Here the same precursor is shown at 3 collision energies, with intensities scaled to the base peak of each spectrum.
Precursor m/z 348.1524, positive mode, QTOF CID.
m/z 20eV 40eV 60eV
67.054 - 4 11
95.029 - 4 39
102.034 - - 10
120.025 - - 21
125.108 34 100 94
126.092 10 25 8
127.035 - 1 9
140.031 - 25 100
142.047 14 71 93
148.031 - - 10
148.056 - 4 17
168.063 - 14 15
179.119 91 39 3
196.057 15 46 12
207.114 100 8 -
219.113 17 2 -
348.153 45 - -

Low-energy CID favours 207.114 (C11H15N2O2+), whereas high-energy CID favours 140.031 (C7H4F2N+).
{"adduct": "[M+H]+", "fragments": "219.113 C12H15N2O2+, 207.114 C11H15N2O2+, 196.057 C10H8F2NO+, 168.063 C9H8F2N+, 148.056 C9H7FN+, 142.047 C7H6F2N+, 140.031 C7H4F2N+, 125.108 C7H13N2+", "formula": "C18H19F2N3O2", "smiles": "o1nc(CC2CCCC2)nc1C1CC(=O)N(c2c(F)cccc2F)C1", "name": "4-[3-(cyclopentylmethyl)-1,2,4-oxadiazol-5-yl]-1-(2,6-difluorophenyl)pyrrolidin-2-one"}
